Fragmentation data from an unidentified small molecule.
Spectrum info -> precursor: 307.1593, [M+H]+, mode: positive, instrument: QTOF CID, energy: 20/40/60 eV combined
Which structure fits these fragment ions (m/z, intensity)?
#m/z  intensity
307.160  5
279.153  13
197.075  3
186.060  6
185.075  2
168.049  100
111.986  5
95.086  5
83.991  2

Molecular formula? C15H22N4OS
Structure, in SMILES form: CC(C)(C)c1nc(C(=O)N2CCCC(C3(C)N=N3)C2)cs1
